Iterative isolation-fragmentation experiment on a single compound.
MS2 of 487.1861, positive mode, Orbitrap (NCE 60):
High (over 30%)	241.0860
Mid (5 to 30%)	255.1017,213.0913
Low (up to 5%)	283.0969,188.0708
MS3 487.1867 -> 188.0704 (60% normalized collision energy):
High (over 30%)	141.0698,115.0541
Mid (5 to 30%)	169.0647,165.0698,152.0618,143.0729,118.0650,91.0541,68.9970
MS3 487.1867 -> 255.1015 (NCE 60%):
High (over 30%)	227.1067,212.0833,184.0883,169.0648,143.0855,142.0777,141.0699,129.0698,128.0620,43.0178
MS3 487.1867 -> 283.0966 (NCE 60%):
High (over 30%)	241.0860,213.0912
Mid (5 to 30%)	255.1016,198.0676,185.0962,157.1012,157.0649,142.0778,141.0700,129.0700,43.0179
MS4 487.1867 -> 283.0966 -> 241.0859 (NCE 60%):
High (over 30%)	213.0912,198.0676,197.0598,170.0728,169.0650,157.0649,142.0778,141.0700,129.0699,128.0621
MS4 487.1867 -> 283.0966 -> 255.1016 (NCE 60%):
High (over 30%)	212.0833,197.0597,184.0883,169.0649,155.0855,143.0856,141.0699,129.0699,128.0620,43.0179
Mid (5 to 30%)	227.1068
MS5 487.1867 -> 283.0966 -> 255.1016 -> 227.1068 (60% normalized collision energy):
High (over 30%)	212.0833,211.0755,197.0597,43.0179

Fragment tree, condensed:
C28H27N2O6+ -(C17H17NO4)-> C11H10NO2+
C28H27N2O6+ -(C12H12N2O3)-> C16H15O3+
C28H27N2O6+ -(C11H12N2O2)-> C17H15O4+ -(C2H2O)-> C15H13O3+
C28H27N2O6+ -(C11H12N2O2)-> C17H15O4+ -(CO)-> C16H15O3+ -(CO)-> C15H15O2+
ADDUCT	[M+H]+
FORMULA	C28H26N2O6
CLASS	Coumarins and derivatives
SMILES	Cc1oc2cc3oc(=O)c(CCC(=O)NC(Cc4c[nH]c5ccccc45)C(=O)O)c(C)c3cc2c1C
NAME	EiM07-28450
